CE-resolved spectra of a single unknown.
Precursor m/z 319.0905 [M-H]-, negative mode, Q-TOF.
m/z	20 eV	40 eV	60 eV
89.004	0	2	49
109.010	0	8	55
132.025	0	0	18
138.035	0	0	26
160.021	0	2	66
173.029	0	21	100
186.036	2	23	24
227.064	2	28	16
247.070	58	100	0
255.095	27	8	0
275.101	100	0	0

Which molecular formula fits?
C16H14F2N2O3
Annotation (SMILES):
n1c(C=Cc2c(F)ccc(O)c2F)ncc(C(=O)O)c1C(C)C
